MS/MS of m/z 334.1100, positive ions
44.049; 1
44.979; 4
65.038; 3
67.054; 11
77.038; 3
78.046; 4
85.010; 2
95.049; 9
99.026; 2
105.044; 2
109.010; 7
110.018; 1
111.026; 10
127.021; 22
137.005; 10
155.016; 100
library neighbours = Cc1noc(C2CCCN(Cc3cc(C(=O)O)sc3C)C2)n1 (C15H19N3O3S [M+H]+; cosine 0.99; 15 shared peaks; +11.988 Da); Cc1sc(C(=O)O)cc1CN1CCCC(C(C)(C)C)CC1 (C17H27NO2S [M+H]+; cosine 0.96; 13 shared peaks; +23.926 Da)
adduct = [M+H]+
formula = C17H19NO4S
diagnostic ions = 77.038 = phenyl
rdbe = 9
smiles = c12ccccc1OCC(CN(C)Cc1cc(C(=O)O)sc1C)O2
instrument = Orbitrap ID-X
collision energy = NCE 60
